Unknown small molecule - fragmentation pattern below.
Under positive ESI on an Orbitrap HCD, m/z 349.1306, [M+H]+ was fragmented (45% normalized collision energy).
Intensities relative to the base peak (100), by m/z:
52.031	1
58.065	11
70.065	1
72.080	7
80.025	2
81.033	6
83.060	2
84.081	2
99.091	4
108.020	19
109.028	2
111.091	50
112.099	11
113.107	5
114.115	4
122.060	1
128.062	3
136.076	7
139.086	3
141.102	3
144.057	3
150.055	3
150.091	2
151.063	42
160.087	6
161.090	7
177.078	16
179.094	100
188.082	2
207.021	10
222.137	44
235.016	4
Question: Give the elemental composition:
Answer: C18H21ClN2O3
Question: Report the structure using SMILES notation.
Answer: CCN1CCN(C(=O)c2ccc(COc3cccc(Cl)c3)o2)CC1
